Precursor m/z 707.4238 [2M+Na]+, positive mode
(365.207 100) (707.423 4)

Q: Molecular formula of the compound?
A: C18H26N6O
Q: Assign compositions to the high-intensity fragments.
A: 365.207 C18H26N6NaO+
Q: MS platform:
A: Bruker timsTOF Pro 2
Q: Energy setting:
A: stepped 20/40/60 eV
Q: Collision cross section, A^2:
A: 262.7
